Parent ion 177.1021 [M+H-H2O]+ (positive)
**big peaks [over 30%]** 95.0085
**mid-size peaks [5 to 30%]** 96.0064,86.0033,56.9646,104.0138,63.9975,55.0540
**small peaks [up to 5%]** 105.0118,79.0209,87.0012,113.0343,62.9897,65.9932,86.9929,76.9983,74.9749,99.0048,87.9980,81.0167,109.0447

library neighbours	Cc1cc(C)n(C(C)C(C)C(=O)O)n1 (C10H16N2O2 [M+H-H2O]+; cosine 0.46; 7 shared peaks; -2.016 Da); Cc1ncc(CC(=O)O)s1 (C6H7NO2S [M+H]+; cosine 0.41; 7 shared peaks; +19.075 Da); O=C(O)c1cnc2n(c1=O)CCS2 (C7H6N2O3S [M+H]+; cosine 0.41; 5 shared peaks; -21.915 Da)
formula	C10H14N2O2
instrument	Orbitrap ID-X
collision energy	NCE 60
